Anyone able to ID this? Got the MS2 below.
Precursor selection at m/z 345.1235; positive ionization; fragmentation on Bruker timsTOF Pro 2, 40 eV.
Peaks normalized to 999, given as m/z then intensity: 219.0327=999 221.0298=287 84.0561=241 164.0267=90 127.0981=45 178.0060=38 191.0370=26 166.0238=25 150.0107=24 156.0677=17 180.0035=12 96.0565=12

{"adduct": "[M+H]+", "formula": "C16H17ClN6O", "smiles": "Cc1[nH]c(-c2cccc(Cl)c2)nc1C(=O)N(C)Cc1ncnn1C"}
